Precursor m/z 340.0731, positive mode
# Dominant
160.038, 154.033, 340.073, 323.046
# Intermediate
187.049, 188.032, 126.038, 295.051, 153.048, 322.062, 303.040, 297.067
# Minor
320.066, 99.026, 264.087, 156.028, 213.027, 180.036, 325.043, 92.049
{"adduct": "[M+H]+", "formula": "C15H12F3N3OS", "precursor_ion": "C15H13F3N3OS+", "fragments": "323.046 C15H10F3N2OS+, 322.062 C15H11F3N3S+, 320.066 C15H12F2N3OS+, 303.040 C15H9F2N2OS+, 160.038 C7H5F3N+, 153.048 C7H9N2S+", "rdbe": "10", "name": "5,6-dimethyl-2-{[5-(trifluoromethyl)pyridin-2-yl]methyl}-3H,4H-thieno[2,3-d]pyrimidin-4-one", "smiles": "Cc1sc2nc(Cc3ccc(C(F)(F)F)cn3)[nH]c(=O)c2c1C", "instrument": "Bruker timsTOF Pro 2", "collision_energy": "40 eV", "ccs": "171.7"}
